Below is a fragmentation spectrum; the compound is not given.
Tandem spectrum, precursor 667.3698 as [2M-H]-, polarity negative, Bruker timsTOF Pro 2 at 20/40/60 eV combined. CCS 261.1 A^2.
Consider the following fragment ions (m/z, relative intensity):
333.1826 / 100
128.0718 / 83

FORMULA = C18H26N2O4
SMILES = CC(C)c1ccccc1OCCNC(=O)N1CCCC(C(=O)O)C1
